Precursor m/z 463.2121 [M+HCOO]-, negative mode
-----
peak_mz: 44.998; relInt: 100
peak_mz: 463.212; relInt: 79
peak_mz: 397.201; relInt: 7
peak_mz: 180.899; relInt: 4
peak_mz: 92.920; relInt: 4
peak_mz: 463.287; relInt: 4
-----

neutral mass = 418.2156
formula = C24H31FO5
fragments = 397.201 C24H29O5-; 44.998 CHO2-
class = Lipids and lipid-like molecules > Steroids and steroid derivatives > Pregnane steroids
smiles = CC(=O)OC1(C(C)=O)CCC2C3CC(C)C4=CC(=O)C=CC4(C)C3(F)C(O)CC21C
name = Fluorometholone acetate
instrument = Orbitrap ID-X
collision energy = merged NCE 15/20/60
